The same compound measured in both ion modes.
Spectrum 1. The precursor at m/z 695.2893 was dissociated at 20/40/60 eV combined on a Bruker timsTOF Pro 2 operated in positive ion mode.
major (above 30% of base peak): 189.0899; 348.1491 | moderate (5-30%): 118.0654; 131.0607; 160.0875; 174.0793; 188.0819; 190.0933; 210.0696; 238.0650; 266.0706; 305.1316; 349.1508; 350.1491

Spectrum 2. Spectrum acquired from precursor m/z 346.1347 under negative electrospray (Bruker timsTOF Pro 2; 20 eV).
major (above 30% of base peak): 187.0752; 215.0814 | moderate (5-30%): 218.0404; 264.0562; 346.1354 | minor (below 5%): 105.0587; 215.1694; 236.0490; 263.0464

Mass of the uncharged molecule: 347.1410 from 695.2893 as [2M+H]+, 347.1420 from 346.1347 as [M-H]-.
Empirical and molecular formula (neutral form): C16H21N5O2S. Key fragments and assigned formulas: from the [2M+H]+ precursor, 348.1491 C16H22N5O2S+; 266.0706 C10H12N5O2S+; 118.0654 C8H8N+. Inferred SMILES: O=S(Cc1cccc(NC(=O)Cn2cnnn2)c1)C1CCCCC1.
